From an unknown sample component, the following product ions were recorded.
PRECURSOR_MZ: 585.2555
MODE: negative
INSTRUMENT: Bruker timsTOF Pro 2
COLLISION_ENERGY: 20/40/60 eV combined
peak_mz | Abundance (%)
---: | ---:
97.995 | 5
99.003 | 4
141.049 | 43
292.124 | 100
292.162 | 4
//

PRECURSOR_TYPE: [2M-H]-. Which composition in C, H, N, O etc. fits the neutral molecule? C13H19N5OS. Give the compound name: 1-[(1,5-dimethyl-1H-pyrazol-4-yl)methyl]-3-[5-(propan-2-yl)-1,3-thiazol-2-yl]urea. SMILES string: Cc1c(CNC(=O)Nc2ncc(C(C)C)s2)cnn1C.
